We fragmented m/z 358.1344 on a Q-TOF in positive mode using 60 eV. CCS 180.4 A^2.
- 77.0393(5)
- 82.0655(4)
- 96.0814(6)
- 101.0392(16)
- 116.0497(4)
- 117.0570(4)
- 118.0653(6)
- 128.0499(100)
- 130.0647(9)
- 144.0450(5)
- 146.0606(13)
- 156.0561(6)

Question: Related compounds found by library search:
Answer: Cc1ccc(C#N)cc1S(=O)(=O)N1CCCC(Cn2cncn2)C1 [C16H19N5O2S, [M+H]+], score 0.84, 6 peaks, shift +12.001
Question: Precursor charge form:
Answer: [M+H]+
Question: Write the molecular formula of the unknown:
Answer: C17H19N5O2S
Question: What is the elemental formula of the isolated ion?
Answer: C17H20N5O2S+
Question: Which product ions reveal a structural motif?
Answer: 77.0393 = phenyl
Question: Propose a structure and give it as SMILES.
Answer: O=S(=O)(c1cccc2cnccc12)N1CCCC(Cn2cncn2)C1
